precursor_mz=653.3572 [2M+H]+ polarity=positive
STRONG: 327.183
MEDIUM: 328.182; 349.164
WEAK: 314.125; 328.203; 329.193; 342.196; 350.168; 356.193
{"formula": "C18H22N4O2", "fragments": "327.183 C18H23N4O2+", "instrument": "Bruker timsTOF Pro 2", "collision_energy": "20 eV", "ccs": "243.1"}
